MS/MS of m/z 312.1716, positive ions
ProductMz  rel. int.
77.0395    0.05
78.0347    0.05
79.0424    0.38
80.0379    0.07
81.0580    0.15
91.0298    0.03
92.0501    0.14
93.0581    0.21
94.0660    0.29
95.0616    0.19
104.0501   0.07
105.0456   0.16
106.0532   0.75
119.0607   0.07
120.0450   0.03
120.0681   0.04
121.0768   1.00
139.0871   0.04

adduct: [M+H]+
candidate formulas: C10H23ClFN7O (+2.1 ppm), C18H21N3O2 (+3.0 ppm), C12H23F2N3O4 (-4.3 ppm); 26 CHNOPSFCl formulas within 10 ppm
formula: C18H21N3O2
fragments: 121.0768 C7H9N2+; 106.0532 C6H6N2+; 94.0660 C6H8N+; 93.0581 C6H7N+; 79.0424 C5H5N+
smiles: CCC1CN(C(=O)c2cc(N(C)C)ccn2)c2ccccc2O1
instrument: Bruker timsTOF Pro 2
collision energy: 60 eV
ccs: 170.9
